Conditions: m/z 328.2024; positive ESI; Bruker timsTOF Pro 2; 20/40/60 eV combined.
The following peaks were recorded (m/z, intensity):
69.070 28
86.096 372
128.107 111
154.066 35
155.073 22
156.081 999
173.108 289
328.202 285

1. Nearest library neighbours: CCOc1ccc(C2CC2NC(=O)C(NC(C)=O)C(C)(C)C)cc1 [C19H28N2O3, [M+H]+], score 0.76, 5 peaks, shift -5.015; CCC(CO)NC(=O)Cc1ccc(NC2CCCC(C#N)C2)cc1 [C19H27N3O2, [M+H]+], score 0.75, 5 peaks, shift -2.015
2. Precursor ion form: [M+H]+
3. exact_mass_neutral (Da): 327.1947
4. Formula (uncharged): C19H25N3O2
5. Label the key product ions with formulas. 173.108 C11H13N2+; 156.081 C11H10N+; 86.096 C5H12N+
6. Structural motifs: amide, benzene ring, pyridine
7. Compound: (2S)-2-acetamido-3,3-dimethyl-N-[2-(quinolin-8-yl)ethyl]butanamide
8. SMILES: CC(=O)NC(C(=O)NCCc1cccc2cccnc12)C(C)(C)C
